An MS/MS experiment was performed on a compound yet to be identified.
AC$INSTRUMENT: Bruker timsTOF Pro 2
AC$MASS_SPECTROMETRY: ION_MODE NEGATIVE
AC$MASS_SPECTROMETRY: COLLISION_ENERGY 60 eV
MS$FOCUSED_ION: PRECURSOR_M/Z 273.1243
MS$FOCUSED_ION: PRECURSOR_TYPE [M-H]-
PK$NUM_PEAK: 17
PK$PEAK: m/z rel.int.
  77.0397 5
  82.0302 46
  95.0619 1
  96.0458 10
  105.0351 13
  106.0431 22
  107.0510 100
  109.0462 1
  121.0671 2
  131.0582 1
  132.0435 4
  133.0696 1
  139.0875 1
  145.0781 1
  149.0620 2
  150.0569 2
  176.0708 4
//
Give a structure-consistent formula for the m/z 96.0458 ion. C5H6NO-
Top-ranked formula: C15H18N2O3
Number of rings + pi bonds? 8
Which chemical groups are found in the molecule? amide, lactam, phenol, benzene ring, piperazine
Deduced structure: Cc1ccc(O)c(C(=O)N2CCN3C(=O)CCC3C2)c1
Compound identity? 2-(2-hydroxy-5-methylbenzoyl)-octahydropyrrolo[1,2-a]pyrazin-6-one
